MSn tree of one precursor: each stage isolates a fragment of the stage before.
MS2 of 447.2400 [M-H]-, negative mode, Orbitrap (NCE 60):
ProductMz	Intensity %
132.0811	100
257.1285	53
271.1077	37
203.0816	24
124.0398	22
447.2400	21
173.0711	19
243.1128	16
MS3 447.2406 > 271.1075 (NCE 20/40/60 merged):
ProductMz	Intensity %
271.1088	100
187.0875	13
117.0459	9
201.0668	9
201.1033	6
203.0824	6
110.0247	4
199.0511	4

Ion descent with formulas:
C26H31N4O3- -(C11H16N2)-> C15H15N2O3-
1. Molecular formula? C26H32N4O3
2. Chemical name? 2-METHYL-N-(3-{4-[4-(3-METHYLPHENYL)PIPERAZINE-1-CARBONYL]-2-OXOPYRROLIDIN-1-YL}PHENYL)PROPANAMIDE
3. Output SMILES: Cc1cccc(N2CCN(C(=O)C3CC(=O)N(c4cccc(NC(=O)C(C)C)c4)C3)CC2)c1
